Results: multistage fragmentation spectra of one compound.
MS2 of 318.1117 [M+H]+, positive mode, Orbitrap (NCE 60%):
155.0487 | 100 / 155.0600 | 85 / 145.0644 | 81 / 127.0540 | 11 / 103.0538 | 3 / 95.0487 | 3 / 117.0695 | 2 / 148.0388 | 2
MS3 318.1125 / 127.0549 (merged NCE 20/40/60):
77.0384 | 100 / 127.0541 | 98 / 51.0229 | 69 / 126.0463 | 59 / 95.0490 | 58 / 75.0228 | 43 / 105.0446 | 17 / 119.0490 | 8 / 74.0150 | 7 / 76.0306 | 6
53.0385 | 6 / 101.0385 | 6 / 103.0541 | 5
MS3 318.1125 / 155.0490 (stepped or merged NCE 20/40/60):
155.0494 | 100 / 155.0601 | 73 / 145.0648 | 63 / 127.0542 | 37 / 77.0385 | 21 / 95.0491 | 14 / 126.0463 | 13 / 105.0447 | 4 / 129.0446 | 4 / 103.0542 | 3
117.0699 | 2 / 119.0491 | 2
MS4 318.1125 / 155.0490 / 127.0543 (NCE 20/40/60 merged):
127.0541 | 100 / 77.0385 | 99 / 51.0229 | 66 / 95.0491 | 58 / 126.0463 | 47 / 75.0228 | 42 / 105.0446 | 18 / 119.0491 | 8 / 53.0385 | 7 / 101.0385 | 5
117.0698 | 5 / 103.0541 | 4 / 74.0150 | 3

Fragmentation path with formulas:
C20H16NO3+, minus C10H9NO3 gives C10H7+
C20H16NO3+, minus C9H9NO2 gives C11H7O+, minus CO gives C10H7+
formula	C20H15NO3
smiles	c12ccccc1cc(C(=O)CC1(O)C(=O)Nc3ccccc31)cc2
